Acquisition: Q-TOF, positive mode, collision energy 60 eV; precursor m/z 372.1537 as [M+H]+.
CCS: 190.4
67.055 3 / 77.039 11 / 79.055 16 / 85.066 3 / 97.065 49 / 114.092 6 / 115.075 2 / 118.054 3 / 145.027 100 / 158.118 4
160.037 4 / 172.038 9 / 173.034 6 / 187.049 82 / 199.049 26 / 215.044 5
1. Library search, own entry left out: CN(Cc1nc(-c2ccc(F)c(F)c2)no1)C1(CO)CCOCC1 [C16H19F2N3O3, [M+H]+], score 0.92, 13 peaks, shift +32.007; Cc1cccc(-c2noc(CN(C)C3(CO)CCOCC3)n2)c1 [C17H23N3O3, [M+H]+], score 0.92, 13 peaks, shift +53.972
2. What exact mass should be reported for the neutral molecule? 371.1457
3. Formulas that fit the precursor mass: C17H20F3N3O3 (+2.0 ppm), C13H19F2N9S (+3.2 ppm), C13H24F6NO2P (+4.1 ppm), C10H23FN7O5P (-4.9 ppm), C14H24F3N3O3S (-7.1 ppm); 83 CHNOPSFCl formulas within 10 ppm
4. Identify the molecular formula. C17H20F3N3O3
5. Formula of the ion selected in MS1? C17H21F3N3O3+
6. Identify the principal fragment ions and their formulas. 215.044 C9H6F3N2O+, 199.049 C9H6F3N2+, 187.049 C8H6F3N2+, 145.027 C7H4F3+, 114.092 C6H12NO+, 97.065 C6H9O+, 79.055 C6H7+, 77.039 C6H5+
7. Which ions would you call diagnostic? 77.039 = phenyl
8. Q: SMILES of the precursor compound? CN(Cc1nc(-c2ccc(C(F)(F)F)cc2)no1)C1(CO)CCOCC1
9. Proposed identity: {4-[methyl({3-[4-(trifluoromethyl)phenyl]-1,2,4-oxadiazol-5-yl}methyl)amino]oxan-4-yl}methanol
